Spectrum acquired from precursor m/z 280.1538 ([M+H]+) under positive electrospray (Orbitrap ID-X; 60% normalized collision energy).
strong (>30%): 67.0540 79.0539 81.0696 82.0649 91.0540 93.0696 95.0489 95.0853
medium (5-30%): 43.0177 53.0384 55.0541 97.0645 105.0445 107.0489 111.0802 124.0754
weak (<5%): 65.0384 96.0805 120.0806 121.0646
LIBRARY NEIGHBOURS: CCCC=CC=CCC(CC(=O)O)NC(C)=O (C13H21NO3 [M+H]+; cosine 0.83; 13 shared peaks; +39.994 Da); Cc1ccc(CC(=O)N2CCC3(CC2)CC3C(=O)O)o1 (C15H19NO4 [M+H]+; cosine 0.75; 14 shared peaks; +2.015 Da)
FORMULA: C15H21NO4
FRAGMENTS: 95.0853 C7H11+, 93.0696 C7H9+, 81.0696 C6H9+, 79.0539 C6H7+, 67.0540 C5H7+
RDBE: 6
SMILES: O=C(NC1CC=CCC1C(=O)O)C1CCC2CC1CO2
